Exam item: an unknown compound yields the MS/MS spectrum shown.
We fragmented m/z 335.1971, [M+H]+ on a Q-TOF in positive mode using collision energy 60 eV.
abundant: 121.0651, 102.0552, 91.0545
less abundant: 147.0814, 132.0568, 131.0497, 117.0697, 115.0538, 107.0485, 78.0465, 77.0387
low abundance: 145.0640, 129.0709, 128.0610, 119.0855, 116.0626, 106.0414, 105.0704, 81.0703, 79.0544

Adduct [M+H]+ -> M = 335.1971 - 1.0073 = 334.1898 Da
Elemental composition C18H26N2O4 (+1.7 ppm, RDBE 7), picked from 28 formulas within 10 ppm.
Annotated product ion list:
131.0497 C9H7O+, loss of C9H20N2O3
121.0651 C8H9O+, loss of C10H18N2O3
115.0538 C9H7+, loss of C9H20N2O4
102.0552 C4H8NO2+, loss of C14H19NO2
91.0545 C7H7+, loss of C11H20N2O4; benzyl/tropylium
78.0465 C6H6+, loss of C12H21N2O4
77.0387 C6H5+, loss of C12H22N2O4; phenyl
Substructure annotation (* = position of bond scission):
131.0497 *CC(*)c1ccc(OC)cc1
121.0651 *C(*)c1ccc(OC)cc1
102.0552 *CN(C)C(=O)OC
78.0465 *c1ccc(*)cc1
Top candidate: methyl N-{2-[2-(4-methoxyphenyl)azepan-1-yl]-2-oxoethyl}-N-methylcarbamate, C18H26N2O4, SMILES O=C(OC)N(C)CC(=O)N1CCCCCC1c1ccc(OC)cc1
